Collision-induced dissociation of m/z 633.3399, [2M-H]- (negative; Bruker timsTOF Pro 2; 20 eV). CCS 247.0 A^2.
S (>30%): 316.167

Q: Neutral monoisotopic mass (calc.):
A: 317.1739
Q: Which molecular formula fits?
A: C17H23N3O3
Q: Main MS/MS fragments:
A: 316.167 C17H22N3O3-
